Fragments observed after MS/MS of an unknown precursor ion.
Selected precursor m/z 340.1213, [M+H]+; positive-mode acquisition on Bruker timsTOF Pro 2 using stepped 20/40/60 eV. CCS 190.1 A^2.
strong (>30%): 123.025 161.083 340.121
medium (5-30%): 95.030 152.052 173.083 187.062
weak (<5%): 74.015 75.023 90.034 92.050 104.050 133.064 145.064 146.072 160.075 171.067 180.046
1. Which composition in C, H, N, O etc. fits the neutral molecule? C17H14FN5O2
2. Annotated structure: O=C(CNC(=O)c1ccccc1F)Nc1cccc(-n2cnnc2)c1
3. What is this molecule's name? 2-[(2-fluorophenyl)formamido]-N-[3-(4H-1,2,4-triazol-4-yl)phenyl]acetamide
